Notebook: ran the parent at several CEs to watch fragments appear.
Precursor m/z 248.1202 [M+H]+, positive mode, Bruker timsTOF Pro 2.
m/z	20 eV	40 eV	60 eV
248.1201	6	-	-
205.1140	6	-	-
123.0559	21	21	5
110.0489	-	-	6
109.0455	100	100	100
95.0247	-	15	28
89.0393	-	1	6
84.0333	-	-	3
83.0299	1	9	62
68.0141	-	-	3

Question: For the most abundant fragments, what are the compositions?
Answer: 123.0559 C6H7N2O+, 109.0455 C7H6F+, 95.0247 C4H3N2O+
Question: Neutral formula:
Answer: C13H14FN3O
Question: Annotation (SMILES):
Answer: CCn1cnc(C(=O)NCc2ccc(F)cc2)c1
